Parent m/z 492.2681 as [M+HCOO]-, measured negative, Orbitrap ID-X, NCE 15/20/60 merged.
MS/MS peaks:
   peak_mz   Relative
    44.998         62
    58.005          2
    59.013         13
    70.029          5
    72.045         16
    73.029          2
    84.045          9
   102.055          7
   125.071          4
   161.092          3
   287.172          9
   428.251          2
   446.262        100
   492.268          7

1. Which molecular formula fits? C19H37N5O7
2. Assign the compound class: Organooxygen compounds / Carbohydrates and carbohydrate conjugates
3. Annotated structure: CNC1C(O)C(OC2C(N)CC(N)C(OC3OC(CN)=CCC3N)C2O)OCC1(C)O
4. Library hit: sisomicin
5. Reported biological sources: Micromonospora inyonensis
